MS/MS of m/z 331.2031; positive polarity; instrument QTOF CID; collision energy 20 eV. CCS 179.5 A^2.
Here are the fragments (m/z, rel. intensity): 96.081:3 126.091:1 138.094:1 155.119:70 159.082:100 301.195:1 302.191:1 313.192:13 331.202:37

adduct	[M+H]+
neutral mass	330.1943
formula	C19H26N2O3
fragments	313.192 C19H25N2O2+, 159.082 C11H11O+, 155.119 C8H15N2O+
smiles	C1N(C(=O)c2ccc(C)c3c2CCC3)CCCC1(O)CC(=O)NC
